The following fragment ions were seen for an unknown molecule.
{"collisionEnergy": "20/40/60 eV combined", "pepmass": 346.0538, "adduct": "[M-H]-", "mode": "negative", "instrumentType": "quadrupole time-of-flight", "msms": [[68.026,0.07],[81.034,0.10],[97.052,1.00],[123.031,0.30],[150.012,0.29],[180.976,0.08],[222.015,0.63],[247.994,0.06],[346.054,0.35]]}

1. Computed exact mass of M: 347.0608
2. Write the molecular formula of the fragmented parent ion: C15H13ClN5OS-
3. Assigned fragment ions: 247.994 C12H7ClNOS-; 222.015 C11H9ClNS-; 123.031 C4H3N4O-; 97.052 C3H5N4-; 68.026 C2H2N3-
4. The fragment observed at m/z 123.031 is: C4H3N4O-
5. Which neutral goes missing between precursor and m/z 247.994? C3H6N4
6. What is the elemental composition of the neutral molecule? C15H14ClN5OS
7. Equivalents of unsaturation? 11
8. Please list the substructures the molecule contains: amide, benzene ring, thiazole, aryl chloride
9. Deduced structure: O=C(Cc1csc(Cc2cccc(Cl)c2)n1)NCc1nnc[nH]1
